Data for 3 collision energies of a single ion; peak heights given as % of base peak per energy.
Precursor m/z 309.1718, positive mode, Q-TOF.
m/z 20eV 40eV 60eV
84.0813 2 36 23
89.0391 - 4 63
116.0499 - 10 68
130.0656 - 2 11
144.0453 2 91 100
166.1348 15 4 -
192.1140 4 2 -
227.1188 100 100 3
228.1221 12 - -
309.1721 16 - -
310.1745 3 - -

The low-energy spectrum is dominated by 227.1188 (C14H15N2O+), the high-energy spectrum by 144.0453 (C9H6NO+).
Q: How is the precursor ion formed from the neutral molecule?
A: [M+H]+
Q: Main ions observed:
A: 227.1188 C14H15N2O+; 166.1348 C9H16N3+; 144.0453 C9H6NO+; 130.0656 C9H8N+; 116.0499 C8H6N+; 84.0813 C5H10N+
Q: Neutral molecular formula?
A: C18H20N4O
Q: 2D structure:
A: c1(C)cnn(CC2CCCN2C(=O)c2cc3ccccc3[nH]2)c1
